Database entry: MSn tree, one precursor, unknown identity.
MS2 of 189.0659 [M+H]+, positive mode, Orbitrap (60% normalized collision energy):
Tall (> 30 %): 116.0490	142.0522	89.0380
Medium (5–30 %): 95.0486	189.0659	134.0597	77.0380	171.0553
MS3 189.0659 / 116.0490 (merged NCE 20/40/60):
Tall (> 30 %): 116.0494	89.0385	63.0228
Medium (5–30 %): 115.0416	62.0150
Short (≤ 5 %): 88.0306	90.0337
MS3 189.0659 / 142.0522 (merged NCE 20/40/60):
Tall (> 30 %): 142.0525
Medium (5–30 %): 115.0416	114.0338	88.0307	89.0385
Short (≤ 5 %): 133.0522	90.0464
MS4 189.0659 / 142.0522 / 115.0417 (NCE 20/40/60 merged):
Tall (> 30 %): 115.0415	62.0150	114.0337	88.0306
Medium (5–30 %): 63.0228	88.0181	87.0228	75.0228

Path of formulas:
C10H9N2O2+, minus CH3O2 gives C9H6N2+, minus CHN gives C8H5N+
Q: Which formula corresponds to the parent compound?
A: C10H8N2O2
Q: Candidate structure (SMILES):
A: O=C(O)c1ccn(-c2ccccc2)n1
